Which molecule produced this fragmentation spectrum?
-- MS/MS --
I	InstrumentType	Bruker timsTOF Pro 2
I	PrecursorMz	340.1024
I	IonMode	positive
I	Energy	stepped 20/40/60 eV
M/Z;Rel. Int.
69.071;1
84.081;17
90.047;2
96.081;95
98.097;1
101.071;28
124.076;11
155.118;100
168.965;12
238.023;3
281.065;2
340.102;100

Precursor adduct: [M+H]+. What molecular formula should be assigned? C15H22BrN3O. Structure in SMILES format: CNC(=O)CN1CCC(NCc2ccccc2Br)CC1. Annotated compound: 2-(4-{[(2-bromophenyl)methyl]amino}piperidin-1-yl)-N-methylacetamide.
